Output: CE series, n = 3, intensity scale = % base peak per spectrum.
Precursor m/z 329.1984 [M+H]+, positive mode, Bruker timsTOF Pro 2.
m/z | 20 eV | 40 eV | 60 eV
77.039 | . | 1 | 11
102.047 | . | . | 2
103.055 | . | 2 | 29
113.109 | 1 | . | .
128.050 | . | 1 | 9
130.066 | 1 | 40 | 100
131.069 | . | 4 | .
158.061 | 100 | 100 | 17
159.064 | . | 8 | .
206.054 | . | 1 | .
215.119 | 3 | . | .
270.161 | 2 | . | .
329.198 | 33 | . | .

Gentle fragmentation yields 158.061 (C10H8NO+) as the main ion, while stronger fragmentation makes 130.066 (C9H8N+) the main ion.
{"fragments": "158.061 C10H8NO+; 130.066 C9H8N+; 77.039 C6H5+", "formula": "C18H24N4O2", "smiles": "N1(C(=O)c2cccc3c2ccn3C)CCCN(CC(=O)NC)CC1"}
